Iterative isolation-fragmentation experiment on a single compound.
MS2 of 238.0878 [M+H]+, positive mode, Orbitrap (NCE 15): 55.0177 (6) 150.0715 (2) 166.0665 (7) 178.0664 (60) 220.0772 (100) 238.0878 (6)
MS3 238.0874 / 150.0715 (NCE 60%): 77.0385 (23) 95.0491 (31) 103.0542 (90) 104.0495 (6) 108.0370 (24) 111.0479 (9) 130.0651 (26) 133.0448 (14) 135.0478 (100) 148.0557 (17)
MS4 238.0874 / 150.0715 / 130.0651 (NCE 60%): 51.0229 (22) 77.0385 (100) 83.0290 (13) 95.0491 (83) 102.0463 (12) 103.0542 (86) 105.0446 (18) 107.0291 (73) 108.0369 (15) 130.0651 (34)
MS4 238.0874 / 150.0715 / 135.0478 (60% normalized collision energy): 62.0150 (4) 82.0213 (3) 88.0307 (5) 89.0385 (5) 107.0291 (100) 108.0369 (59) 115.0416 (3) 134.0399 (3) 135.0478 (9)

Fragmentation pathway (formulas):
C12H13FNO3+, minus C3H4O3 gives C9H9FN+, minus FH gives C9H8N+
C12H13FNO3+, minus C3H4O3 gives C9H9FN+, minus CH3 gives C8H6FN+
{"formula": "C12H12FNO3", "smiles": "O=C(O)CCN1C(=O)CCc2cc(F)ccc21"}
